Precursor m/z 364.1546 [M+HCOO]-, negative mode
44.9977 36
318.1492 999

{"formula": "C13H25N3O4S", "smiles": "NS(=O)(=O)N1CCC(C(=O)NC2CCC(CO)CC2)CC1", "instrument": "Orbitrap ID-X", "collision_energy": "15% (normalized)"}
